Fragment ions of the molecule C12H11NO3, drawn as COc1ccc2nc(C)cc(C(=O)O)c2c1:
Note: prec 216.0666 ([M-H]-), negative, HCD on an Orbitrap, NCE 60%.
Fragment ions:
114.034;4  142.030;70(C9H4NO-)  142.066;4(C10H8N-)  147.032;4  157.053;100(C10H7NO-)  158.061;18(C10H8NO-)  160.040;27(C9H6NO2-)  174.020;4
